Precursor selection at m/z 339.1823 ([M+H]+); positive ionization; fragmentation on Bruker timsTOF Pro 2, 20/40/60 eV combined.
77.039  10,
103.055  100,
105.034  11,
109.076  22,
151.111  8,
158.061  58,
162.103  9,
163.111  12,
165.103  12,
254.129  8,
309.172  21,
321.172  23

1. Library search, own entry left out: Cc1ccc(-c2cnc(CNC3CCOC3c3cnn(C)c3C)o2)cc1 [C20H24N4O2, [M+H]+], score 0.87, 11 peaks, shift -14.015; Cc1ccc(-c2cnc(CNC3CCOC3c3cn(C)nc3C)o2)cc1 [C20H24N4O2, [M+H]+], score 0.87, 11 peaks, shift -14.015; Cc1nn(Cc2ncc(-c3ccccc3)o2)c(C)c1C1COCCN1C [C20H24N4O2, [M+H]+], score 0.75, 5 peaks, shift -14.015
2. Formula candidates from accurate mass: C19H22N4O2 (+2.2 ppm), C11H26N6O4S (+4.1 ppm), C15H28ClFN2O3 (-6.6 ppm); 38 CHNOPSFCl formulas within 10 ppm
3. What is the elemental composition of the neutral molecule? C19H22N4O2
4. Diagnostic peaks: 77.039 = phenyl
5. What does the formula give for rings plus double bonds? 11
6. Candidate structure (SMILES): Cc1nn(C)cc1C1OCCC1NCc1ncc(-c2ccccc2)o1
